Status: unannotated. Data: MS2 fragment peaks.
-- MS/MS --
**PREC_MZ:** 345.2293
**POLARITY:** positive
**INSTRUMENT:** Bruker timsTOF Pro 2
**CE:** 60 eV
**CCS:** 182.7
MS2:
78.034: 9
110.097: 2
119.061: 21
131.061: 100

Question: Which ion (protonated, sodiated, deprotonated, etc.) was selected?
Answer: [M+H]+
Question: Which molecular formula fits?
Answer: C19H28N4O2
Question: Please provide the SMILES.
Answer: C1CCN(Cc2cnc3ccccn23)CC1CNC(=O)OC(C)(C)C
